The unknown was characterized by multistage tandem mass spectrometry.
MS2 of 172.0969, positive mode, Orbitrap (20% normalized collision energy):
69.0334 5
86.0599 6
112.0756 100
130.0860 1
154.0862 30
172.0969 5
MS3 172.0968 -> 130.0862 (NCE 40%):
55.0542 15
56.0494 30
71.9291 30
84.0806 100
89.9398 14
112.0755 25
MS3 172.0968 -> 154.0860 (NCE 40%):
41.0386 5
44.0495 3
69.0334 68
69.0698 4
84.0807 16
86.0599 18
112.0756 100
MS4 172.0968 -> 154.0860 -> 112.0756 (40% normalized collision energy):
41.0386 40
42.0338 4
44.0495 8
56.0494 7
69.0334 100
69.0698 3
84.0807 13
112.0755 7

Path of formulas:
C8H14NO3+ -(C2H2O)-> C6H12NO2+
C8H14NO3+ -(H2O)-> C8H12NO2+ -(C2H2O)-> C6H10NO+
adduct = [M+H]+
formula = C8H13NO3
smiles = CC(CC(=O)O)N1CCCC1=O
